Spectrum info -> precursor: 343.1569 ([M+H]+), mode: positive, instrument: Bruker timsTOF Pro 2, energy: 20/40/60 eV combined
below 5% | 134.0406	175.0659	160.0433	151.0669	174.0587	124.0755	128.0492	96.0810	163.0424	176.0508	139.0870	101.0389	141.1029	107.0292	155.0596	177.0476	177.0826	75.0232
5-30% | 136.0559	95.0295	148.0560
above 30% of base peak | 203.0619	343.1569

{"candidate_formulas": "C18H19FN4O2 (+1.2 ppm), C21H18N4O (+4.6 ppm), C12H24ClFN4O4 (+7.6 ppm); 53 CHNOPSFCl formulas within 10 ppm", "formula": "C18H19FN4O2", "smiles": "Cc1c(C(=O)N2CCCC3C(=O)NCC32)cnn1-c1ccc(F)cc1"}
